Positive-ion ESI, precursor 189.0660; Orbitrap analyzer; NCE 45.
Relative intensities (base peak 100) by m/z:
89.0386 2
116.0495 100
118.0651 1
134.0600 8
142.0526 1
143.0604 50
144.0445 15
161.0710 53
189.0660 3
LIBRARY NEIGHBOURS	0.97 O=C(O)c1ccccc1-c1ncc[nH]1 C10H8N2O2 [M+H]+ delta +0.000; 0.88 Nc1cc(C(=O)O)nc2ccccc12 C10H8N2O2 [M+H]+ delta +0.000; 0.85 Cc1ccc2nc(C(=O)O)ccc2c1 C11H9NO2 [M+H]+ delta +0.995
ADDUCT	[M+H]+
FORMULA	C10H8N2O2
NEUTRAL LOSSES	CO (carbon monoxide) to 161.0710; CH2O2 (formic acid (or H2O + CO)) to 143.0604
SMILES	c1ccc2cnc(C(=O)O)c(N)c2c1
NAME	4-aminoisoquinoline-3-carboxylic acid
